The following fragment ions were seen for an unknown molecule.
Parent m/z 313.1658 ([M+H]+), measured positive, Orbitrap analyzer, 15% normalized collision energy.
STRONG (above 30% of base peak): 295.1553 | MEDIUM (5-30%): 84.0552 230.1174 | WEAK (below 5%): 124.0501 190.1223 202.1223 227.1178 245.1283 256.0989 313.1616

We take [M+H]+, so the intact neutral weighs 313.1658 - 1.0073 = 312.1585 Da.
Candidate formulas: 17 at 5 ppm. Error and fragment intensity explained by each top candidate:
C17H20N4O2 -0.3 ppm, 99%
C8H22FN8O2P -0.7 ppm, 98%
C9H22ClFN8O -1.2 ppm, 98%
C9H24N6O4S +1.8 ppm, 95%
Looks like C17H20N4O2 is the answer: fragments fit, -0.3 ppm, RDBE 10.
Peak-by-peak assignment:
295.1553 C17H19N4O+, loss of water (H2O)
230.1174 C14H16NO2+, loss of C3H5N3
227.1178 C14H15N2O+, loss of C3H6N2O
84.0552 C3H6N3+, loss of C14H15NO2
The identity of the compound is CC(C)Cn1ccc2c(OCC(=O)Nc3ccn[nH]3)cccc21, formula C17H20N4O2.
Remember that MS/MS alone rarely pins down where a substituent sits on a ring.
